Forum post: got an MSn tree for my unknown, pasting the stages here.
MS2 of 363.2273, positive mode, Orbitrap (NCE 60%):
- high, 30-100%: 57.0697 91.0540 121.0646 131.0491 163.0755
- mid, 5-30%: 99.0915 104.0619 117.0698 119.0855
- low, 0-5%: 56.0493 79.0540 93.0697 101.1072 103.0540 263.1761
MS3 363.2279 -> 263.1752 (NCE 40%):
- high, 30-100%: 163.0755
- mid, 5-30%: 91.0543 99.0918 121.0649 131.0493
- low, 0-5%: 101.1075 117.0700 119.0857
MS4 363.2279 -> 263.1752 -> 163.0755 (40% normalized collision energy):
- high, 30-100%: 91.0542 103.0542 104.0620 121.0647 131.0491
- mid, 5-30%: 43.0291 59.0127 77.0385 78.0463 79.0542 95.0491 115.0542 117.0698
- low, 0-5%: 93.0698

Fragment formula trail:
C20H31N2O4+ -(C5H8O2)-> C15H23N2O2+ -(C5H12N2)-> C10H11O2+
Ionization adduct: [M+H]+
Identify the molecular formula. C20H30N2O4
Canonical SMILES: COC(=O)Cc1ccc(CN2CCN(C(=O)OC(C)(C)C)C(C)C2)cc1
